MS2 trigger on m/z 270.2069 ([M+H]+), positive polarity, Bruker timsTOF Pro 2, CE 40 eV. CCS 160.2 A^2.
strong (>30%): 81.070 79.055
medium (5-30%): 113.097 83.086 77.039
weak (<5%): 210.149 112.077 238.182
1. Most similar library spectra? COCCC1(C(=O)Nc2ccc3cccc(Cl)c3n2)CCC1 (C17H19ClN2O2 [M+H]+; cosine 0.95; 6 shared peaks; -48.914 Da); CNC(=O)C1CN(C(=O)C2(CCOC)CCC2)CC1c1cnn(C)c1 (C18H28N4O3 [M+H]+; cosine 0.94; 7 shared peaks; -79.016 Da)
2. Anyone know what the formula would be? C15H27NO3
3. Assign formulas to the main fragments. 210.149 C12H20NO2+; 113.097 C7H13O+; 83.086 C6H11+; 81.070 C6H9+; 79.055 C6H7+; 77.039 C6H5+
4. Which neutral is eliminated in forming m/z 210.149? C3H8O
5. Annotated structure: C1CCOC(CN(C)C(=O)C2(CCOC)CCC2)C1
